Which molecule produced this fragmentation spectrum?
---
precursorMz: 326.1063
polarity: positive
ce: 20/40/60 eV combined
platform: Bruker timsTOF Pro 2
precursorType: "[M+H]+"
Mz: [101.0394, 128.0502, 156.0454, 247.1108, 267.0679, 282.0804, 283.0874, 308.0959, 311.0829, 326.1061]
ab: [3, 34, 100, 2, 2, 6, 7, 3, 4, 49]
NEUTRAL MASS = 325.0982
PRECURSOR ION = C18H17ClN3O+
FRAGMENTS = 282.0804 C16H13ClN3+, 156.0454 C10H6NO+, 128.0502 C9H6N+
FORMULA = C18H16ClN3O
RDBE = 12
GROUPS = amide; aniline nitrogen; benzene ring; pyridine; aryl chloride
SMILES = CN(C)c1cc(NC(=O)c2cccc3cccnc23)ccc1Cl
NAME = N-[4-chloro-3-(dimethylamino)phenyl]quinoline-8-carboxamide
